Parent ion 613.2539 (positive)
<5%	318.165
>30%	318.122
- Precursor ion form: [2M+Na]+
- Provide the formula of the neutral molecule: C17H17N3O2
- MS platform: Bruker timsTOF Pro 2
- Collision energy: 40 eV
- CCS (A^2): 238.9
